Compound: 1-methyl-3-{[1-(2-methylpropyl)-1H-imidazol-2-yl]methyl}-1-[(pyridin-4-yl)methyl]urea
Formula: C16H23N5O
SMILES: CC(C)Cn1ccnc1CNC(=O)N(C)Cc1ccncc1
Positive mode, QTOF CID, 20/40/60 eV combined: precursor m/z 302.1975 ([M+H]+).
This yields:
81.0461 [181] (C4H5N2+)
92.0505 [38] (C6H6N+)
123.0926 [50] (C7H11N2+)
124.0514 [82] (C5H6N3O+)
137.1081 [169] (C8H13N2+)
180.1144 [999] (C9H14N3O+)
302.1979 [81] (C16H24N5O+)
Ion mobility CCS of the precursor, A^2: 172.8
